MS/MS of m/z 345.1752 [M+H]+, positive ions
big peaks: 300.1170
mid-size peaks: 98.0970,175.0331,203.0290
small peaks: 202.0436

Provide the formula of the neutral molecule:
C18H24N4OS
Which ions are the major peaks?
300.1170 C16H18N3OS+; 203.0290 C10H7N2OS+; 175.0331 C9H7N2S+; 98.0970 C6H12N+
Please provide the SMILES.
c1cncc(-c2nc(CC(=O)N3CCCCC3CN(C)C)cs2)c1
MS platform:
Bruker timsTOF Pro 2
Energy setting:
40 eV
CCS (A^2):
178.3
